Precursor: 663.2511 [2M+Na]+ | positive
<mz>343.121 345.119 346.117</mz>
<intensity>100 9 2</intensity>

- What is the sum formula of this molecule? C15H20N4O2S
- Elemental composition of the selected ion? C30H40N8NaO4S2+
- Instrument: Bruker timsTOF Pro 2
- CE: 20 eV
- CCS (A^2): 249.3
